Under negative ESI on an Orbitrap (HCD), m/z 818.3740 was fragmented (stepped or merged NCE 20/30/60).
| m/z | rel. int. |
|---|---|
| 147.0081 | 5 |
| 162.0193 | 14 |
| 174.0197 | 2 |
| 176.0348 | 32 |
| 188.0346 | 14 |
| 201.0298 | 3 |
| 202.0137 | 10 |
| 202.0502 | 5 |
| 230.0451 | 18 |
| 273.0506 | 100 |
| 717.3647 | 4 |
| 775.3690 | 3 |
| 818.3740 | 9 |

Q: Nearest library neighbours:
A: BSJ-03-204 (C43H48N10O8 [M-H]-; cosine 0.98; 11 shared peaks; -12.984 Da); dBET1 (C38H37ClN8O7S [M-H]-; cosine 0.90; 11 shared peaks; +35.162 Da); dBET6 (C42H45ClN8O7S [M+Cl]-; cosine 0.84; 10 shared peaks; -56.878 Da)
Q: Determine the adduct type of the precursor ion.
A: [M-H]-
Q: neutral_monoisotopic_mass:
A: 819.3816
Q: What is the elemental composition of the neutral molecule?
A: C42H49N11O7
Q: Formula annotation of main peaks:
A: 273.0506 C13H9N2O5-; 230.0451 C12H8NO4-; 176.0348 C9H6NO3-
Q: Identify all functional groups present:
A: amide, imide, tertiary amine, benzene ring, pyridine, piperazine, pyrimidine
Q: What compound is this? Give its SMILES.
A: C1(=O)c2cccc(OCC(=O)NCCCCN3CCN(c4ccc(Nc5ncc6cc(C(=O)N(C)C)n(C7CCCC7)c6n5)nc4)CC3)c2C(=O)N1C1CCC(=O)NC1=O
Q: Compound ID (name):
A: BSJ-04-132
